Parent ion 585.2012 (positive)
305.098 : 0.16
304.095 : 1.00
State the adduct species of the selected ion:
[2M+Na]+
Q: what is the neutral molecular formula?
C17H15NO3
Which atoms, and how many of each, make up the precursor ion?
C34H30N2NaO6+
Product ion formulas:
304.095 C17H15NNaO3+
Which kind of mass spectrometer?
Bruker timsTOF Pro 2
CE:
20/40/60 eV combined
CCS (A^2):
245.5
